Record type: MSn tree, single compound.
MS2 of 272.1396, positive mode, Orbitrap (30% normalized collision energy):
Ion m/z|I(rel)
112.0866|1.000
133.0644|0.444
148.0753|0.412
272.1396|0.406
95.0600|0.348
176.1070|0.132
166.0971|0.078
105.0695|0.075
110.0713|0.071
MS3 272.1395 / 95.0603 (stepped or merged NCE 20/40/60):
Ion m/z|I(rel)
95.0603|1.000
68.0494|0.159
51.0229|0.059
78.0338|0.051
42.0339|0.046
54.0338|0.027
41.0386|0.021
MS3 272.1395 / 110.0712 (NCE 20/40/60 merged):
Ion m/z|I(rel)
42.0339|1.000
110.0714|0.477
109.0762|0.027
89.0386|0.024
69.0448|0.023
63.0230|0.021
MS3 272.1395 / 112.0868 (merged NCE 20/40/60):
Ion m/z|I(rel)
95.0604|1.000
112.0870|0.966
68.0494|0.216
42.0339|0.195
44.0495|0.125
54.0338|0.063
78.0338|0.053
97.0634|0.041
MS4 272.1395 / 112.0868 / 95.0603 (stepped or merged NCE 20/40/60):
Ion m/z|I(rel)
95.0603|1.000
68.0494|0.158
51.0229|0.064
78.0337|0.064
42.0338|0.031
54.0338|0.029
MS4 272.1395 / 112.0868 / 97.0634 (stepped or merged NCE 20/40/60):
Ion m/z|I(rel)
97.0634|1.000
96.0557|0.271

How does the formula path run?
C15H18N3O2+, minus C10H11NO2 gives C5H7N2+
C15H18N3O2+, minus C10H10O2 gives C5H8N3+
C15H18N3O2+, minus C10H8O2 gives C5H10N3+, minus H3N gives C5H7N2+
C15H18N3O2+, minus C10H8O2 gives C5H10N3+, minus CH3 gives C4H7N3+
ADDUCT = [M+H]+
FORMULA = C15H17N3O2
SMILES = Cc1n[nH]c(C)c1NC(=O)C1COc2ccccc2C1
